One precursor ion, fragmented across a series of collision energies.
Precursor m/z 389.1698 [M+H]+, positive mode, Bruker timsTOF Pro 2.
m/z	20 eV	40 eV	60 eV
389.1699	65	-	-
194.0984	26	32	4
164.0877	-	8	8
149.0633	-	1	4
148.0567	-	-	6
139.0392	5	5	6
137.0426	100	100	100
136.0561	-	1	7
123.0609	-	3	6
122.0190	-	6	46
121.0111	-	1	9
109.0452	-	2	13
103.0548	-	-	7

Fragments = 194.0984 C11H13FNO+; 122.0190 C7H6S+; 109.0452 C7H6F+
Formula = C21H25FN2O2S
Smiles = c1cc(CN(C)C(=O)CN2CCOC(c3ccc(F)cc3)C2)ccc1SC
